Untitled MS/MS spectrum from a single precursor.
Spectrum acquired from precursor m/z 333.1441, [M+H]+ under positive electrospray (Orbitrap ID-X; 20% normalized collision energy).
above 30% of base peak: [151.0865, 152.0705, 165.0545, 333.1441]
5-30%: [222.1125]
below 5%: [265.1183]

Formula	C17H20N2O5
Smiles	COc1cc(OC)cc(C(=O)NCCCNC(=O)c2ccco2)c1
Name	N-{3-[(3,5-dimethoxybenzoyl)amino]propyl}-2-furamide
